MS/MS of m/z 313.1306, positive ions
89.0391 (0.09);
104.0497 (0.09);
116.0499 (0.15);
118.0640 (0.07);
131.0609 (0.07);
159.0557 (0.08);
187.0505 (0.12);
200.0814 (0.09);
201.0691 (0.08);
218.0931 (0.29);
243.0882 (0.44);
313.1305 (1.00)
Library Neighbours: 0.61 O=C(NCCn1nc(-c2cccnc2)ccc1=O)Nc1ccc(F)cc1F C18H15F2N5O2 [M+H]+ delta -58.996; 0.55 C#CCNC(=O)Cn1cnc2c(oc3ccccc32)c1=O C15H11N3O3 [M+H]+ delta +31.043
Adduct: [M+H]+
Neutral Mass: 312.1222
Candidate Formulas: C16H16N4O3 (+3.5 ppm), C10H18F2N4O5 (-3.9 ppm), C11H22FN2O5P (-5.5 ppm); 41 CHNOPSFCl formulas within 10 ppm
Formula: C16H16N4O3
Name: 5-{6-cyclopropyl-3-methyl-[1,2]oxazolo[5,4-b]pyridin-4-yl}-3-(oxolan-3-yl)-1,2,4-oxadiazole
Smiles: Cc1noc2nc(C3CC3)cc(-c3nc(C4CCOC4)no3)c12
Instrument: Bruker timsTOF Pro 2
Collision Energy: 20/40/60 eV combined
Ccs: 176.6
